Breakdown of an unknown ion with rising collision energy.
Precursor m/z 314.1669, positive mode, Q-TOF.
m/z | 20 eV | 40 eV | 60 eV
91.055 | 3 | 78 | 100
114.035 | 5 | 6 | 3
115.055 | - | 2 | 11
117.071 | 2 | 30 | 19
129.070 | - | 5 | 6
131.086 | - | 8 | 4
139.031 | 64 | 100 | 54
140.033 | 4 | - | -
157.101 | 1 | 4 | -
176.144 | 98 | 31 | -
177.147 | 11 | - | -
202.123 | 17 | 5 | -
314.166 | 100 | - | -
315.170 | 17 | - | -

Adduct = [M+H]+
Formula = C18H20FN3O
Smiles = O=C(Nc1ccncc1F)N1CCC(Cc2ccccc2)CC1
